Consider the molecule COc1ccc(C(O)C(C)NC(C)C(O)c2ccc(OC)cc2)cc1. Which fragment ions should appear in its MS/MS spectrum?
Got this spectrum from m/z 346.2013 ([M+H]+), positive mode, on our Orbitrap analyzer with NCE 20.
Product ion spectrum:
| m/z | rel. int. | ion |
|---|---|---|
| 121.0649 | 3 | C8H9O+ |
| 149.0961 | 14 | C10H13O+ |
| 161.0961 | 2 | C11H13O+ |
| 164.1071 | 15 | C10H14NO+ |
| 188.1072 | 3 | C12H14NO+ |
| 310.1806 | 100 | C20H24NO2+ |
| 328.1910 | 16 | C20H26NO3+ |
| 346.2015 | 17 | C20H28NO4+ |
